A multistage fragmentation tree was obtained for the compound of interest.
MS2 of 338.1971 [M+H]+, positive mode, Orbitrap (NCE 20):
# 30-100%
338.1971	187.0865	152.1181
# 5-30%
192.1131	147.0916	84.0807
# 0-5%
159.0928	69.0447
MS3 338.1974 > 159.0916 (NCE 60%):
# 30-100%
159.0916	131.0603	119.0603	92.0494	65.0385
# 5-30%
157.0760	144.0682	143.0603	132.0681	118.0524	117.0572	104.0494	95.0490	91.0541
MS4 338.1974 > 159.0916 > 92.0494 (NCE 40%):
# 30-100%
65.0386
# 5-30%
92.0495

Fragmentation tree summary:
C19H24N5O+ -(C9H13N3O)-> C10H11N2+ -(C4H5N)-> C6H6N+
Formula: C19H23N5O
Smiles: CCc1nc2ccccc2n1CC(=O)N1CCCCC1c1ncc[nH]1
